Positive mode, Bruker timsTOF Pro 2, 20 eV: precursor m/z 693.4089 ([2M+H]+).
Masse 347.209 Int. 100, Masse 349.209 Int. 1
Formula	C18H26N4O3
